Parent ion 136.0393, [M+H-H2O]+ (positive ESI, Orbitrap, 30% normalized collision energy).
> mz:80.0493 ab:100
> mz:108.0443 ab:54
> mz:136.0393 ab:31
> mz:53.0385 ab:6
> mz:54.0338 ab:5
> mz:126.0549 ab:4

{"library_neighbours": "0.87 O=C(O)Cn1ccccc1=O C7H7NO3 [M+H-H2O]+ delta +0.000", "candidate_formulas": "C7H7NO3 (0.0 ppm), C5H9F2NS (+1.4 ppm)", "formula": "C7H7NO3", "precursor_ion": "C7H6NO2+", "fragments": "108.0443 C6H6NO+; 80.0493 C5H6N+", "class": "Benzene and substituted derivatives / Benzoic acids and derivatives", "np_class": "Amino acids and Peptides / Small peptides", "smiles": "Nc1c(O)cccc1C(=O)O", "name": "2-Amino-3-hydroxybenzoic acid", "reported_from": "Homo sapiens, Streptomyces chartreusis, Streptomyces antibioticus"}
